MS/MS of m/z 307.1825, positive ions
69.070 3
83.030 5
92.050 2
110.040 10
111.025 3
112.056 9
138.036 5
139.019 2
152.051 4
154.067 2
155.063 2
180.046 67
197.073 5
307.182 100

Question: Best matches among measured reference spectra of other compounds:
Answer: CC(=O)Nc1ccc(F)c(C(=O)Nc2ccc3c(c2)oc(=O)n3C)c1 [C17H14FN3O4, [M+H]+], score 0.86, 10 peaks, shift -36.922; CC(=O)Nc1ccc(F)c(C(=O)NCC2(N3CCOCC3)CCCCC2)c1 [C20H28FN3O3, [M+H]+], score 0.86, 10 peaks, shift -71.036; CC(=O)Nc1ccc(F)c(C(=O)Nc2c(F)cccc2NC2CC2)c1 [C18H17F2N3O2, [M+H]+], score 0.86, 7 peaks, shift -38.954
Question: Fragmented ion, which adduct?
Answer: [M+H]+
Question: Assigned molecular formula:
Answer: C17H23FN2O2
Question: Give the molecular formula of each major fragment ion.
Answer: 197.073 C9H10FN2O2+; 180.046 C9H7FNO2+; 152.051 C8H7FNO+; 138.036 C7H5FNO+; 112.056 C6H7FN+; 110.040 C6H5FN+; 69.070 C5H9+
Question: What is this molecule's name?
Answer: N-(3-cyclopentylpropyl)-5-acetamido-2-fluorobenzamide
Question: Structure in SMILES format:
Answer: C(C)(=O)Nc1ccc(F)c(C(=O)NCCCC2CCCC2)c1
Question: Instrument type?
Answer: Bruker timsTOF Pro 2
Question: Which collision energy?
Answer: 20/40/60 eV combined
Question: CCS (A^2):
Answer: 178.8
